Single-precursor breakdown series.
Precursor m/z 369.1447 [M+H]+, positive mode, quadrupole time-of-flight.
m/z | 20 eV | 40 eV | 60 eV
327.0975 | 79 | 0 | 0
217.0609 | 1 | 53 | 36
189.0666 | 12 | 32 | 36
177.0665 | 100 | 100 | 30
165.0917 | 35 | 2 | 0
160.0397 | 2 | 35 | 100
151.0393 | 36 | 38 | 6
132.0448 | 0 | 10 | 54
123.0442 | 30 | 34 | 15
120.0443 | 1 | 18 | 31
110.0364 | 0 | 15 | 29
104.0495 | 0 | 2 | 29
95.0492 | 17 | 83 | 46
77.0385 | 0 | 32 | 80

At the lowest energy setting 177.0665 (C9H9N2O2+) is the base peak; at the highest, 160.0397 (C9H6NO2+) is.
{"formula": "C20H20N2O5", "smiles": "CCCOc1ccccc1OCC(=O)Nc1ccc2c(c1)C(=O)N(C)C2=O"}
